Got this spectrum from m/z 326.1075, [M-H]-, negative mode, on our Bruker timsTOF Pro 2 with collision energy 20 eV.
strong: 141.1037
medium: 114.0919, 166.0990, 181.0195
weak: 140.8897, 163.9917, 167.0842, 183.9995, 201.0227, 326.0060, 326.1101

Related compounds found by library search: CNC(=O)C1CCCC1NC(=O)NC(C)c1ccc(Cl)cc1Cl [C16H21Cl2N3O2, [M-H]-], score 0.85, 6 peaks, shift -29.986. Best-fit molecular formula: C15H19ClFN3O2. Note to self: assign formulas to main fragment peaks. 166.0990 C8H12N3O-, 141.1037 C7H13N2O-, 114.0919 C6H12NO-. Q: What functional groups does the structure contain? amide; urea; benzene ring; aryl fluoride; aryl chloride. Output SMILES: C(NC(=O)NC1CCCC1C(=O)NC)c1ccc(Cl)cc1F.
